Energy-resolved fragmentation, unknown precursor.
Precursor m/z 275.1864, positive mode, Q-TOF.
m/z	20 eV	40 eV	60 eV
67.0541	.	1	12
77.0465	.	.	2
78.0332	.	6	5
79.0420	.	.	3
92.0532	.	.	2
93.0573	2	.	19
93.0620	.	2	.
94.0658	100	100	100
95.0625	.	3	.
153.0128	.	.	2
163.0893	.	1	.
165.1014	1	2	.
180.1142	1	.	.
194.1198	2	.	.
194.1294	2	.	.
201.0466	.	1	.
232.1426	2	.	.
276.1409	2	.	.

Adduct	[M+H]+
Fragments	94.0658 C6H8N+, 93.0573 C6H7N+, 67.0541 C5H7+
Formula	C15H22N4O
Smiles	Cn1ccc(CNC2CCCOC2c2nccn2C)c1
